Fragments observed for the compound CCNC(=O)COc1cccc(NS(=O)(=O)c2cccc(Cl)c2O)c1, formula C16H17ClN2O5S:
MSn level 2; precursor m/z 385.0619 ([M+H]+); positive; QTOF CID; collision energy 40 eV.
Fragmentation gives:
86.0607 21
92.0502 10
93.0568 5
94.0651 22
109.0525 100
110.0601 93
121.0523 7
122.0603 96
123.0677 16
142.9895 10
149.0489 6
150.0552 18
177.1019 9
194.1048 39
195.1129 18
212.0722 14
Collision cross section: 177.4
